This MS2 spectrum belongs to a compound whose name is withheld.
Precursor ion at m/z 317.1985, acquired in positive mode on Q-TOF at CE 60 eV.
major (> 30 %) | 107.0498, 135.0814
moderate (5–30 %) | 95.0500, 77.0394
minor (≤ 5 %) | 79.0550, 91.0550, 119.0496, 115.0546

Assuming [M+H]+, subtracting the adduct gives 317.1985 - 1.0073 = 316.1912 Da for the neutral.
Of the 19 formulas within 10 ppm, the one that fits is C17H24N4O2 (+4.1 ppm, RDBE 8).
Fragment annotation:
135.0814 C9H11O+, loss of C8H14N4O
107.0498 C7H7O+, loss of C10H18N4O
95.0500 C6H7O+, loss of C11H18N4O
79.0550 C6H7+, loss of C11H18N4O2
77.0394 C6H5+, loss of C11H20N4O2; phenyl
Correct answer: CC(C)COc1ccc(C(C)(C)C(=O)NCc2nnc[nH]2)cc1 with formula C17H24N4O2
